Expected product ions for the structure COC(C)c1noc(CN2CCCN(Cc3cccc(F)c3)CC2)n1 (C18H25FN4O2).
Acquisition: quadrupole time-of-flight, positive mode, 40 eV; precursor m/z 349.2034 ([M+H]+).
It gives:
# Tall (over 30%)
84.081; 109.045; 152.088; 164.088; 178.103; 221.146
# Medium (5 to 30%)
70.065; 72.081; 82.065; 85.076; 96.081; 98.097; 138.072; 166.103; 176.087; 190.103
